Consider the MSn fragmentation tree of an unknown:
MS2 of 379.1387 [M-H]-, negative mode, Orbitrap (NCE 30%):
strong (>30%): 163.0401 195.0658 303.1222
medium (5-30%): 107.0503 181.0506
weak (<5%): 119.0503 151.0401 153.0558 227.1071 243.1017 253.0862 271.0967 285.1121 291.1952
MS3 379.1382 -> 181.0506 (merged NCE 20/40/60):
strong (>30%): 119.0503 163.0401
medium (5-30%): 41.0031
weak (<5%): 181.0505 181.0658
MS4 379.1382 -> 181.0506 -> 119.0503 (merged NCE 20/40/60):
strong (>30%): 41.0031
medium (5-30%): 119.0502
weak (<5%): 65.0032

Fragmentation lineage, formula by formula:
C19H23O8- -(C10H14O4)-> C9H9O4- -(CH2O3)-> C8H7O-
formula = C19H24O8
class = Benzene and substituted derivatives / Benzoic acids and derivatives
smiles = COC1(C)C(O)C(=O)C(C)=C(Oc2cc(C)c(C(=O)OC)c(O)c2C)C1O
